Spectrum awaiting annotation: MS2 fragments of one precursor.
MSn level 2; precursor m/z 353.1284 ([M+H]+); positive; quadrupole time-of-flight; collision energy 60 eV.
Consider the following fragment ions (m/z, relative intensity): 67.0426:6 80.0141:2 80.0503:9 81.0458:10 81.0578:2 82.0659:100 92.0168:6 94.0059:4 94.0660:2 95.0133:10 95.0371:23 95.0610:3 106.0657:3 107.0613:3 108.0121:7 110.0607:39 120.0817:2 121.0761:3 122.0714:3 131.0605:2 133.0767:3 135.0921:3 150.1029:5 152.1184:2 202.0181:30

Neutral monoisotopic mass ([M+H]+): 353.1284 - 1.0073 = 352.1211 Da
With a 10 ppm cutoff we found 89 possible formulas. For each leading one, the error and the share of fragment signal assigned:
C13H14F2N8O2 +1.0 ppm, 100%
C15H20N4O4S +1.7 ppm, 100%
C10H15F3N8O3 -2.3 ppm, 100%
Coverage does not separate C15H20N4O4S from C13H14F2N8O2; the formula is C15H20N4O4S (+1.7 ppm, RDBE 8).
Annotated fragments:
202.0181 C7H8NO4S+, loss of C8H13N3
110.0607 C6H8NO+, loss of C9H13N3O3S
108.0121 C2H6NO2S+, loss of C13H15N3O2
95.0133 C5H3O2+, loss of C10H18N4O2S
82.0659 C5H8N+, loss of C10H13N3O4S
81.0458 C4H5N2+, loss of C11H16N2O4S
80.0503 C5H6N+, loss of C10H15N3O4S
Substructures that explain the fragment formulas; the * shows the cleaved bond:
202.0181 *C(=O)c1coc(S(=O)(=O)N(C)C)c1
110.0607 *C(=O)N1CCCC(*)C1
108.0121 *S(=O)(=O)N(C)C
95.0133 *C(=O)c1coc(*)c1
The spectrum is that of N,N-dimethyl-4-[3-(1H-pyrazol-5-yl)piperidine-1-carbonyl]furan-2-sulfonamide, C15H20N4O4S, SMILES CN(C)S(=O)(=O)c1cc(C(=O)N2CCCC(c3ccn[nH]3)C2)co1.
